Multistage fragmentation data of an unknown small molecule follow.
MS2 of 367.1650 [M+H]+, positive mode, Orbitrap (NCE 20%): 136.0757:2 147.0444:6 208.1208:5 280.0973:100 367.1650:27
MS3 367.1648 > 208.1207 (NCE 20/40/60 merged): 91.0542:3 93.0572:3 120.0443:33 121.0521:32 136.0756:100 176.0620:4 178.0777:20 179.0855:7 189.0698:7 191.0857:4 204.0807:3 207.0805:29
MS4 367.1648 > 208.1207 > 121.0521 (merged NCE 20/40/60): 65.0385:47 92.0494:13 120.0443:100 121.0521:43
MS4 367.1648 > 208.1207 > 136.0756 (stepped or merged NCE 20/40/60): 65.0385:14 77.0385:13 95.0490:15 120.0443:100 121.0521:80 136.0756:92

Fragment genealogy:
C21H23N2O4+ -(C10H7O2)-> C11H16N2O2+ -(C4H9NO)-> C7H7NO+
C21H23N2O4+ -(C10H7O2)-> C11H16N2O2+ -(C3H6NO)-> C8H10NO+
- Assigned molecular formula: C21H22N2O4
- Which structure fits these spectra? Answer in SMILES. Cc1c(NC(=O)c2ccc3c(c2)CCO3)cccc1C(=O)N1CCOCC1
